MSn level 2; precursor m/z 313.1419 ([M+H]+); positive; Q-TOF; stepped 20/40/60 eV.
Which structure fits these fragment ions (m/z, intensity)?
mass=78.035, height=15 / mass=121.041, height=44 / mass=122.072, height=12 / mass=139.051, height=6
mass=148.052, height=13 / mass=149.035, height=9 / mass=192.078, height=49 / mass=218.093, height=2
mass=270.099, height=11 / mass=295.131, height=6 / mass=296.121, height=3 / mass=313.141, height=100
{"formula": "C15H16N6O2", "groups": "amide, aniline nitrogen, pyridine, piperazine", "smiles": "NC(=O)c1ccc(C(=O)N2CCN(c3cnccn3)CC2)nc1", "name": "6-[4-(pyrazin-2-yl)piperazine-1-carbonyl]pyridine-3-carboxamide"}
